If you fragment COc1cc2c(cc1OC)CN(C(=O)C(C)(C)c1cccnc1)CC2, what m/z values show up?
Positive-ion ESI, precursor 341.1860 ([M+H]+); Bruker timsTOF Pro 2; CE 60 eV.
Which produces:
strong (>30%): 106.066 [C7H8N+] 120.082 [C8H10N+]
medium (5-30%): 79.043 [C5H5N+] 92.051 [C6H6N+] 122.097 [C8H12N+] 148.077 [C9H10NO+] 176.072 [C10H10NO2+] 192.103 [C11H14NO2+]
weak (<5%): 93.058 [C6H7N+] 105.071 [C8H9+] 131.074 [C9H9N+] 177.080 [C10H11NO2+]
CCS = 175.9
